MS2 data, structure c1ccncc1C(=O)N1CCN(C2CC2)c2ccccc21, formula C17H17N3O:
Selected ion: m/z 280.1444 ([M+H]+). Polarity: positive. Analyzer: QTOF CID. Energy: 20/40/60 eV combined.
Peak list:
79.0422 6
80.0500 7
108.0449 22
131.0621 8
145.0776 7
171.0922 6
173.1077 20
197.0714 6
211.0869 6
223.0851 5
237.0989 5
238.0987 9
264.1141 7
265.1208 6
278.1293 5
280.1452 100
CCS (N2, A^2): 169.1
